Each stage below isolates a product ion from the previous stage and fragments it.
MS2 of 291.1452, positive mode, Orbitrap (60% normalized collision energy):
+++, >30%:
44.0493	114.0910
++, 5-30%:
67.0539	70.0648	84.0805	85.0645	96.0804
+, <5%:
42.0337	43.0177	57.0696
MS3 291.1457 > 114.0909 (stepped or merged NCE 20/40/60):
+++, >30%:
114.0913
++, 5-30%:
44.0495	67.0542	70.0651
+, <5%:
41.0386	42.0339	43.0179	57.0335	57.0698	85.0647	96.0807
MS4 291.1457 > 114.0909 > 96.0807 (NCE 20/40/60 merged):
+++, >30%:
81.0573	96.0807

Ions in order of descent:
C14H19N4O3+ -(C8H7N3O2)-> C6H12NO+ -(H2O)-> C6H10N+
1. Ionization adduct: [M+H]+
2. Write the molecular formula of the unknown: C14H18N4O3
3. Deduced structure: O=C(CN1CCCC1CO)Nc1ccc2[nH]c(=O)[nH]c2c1
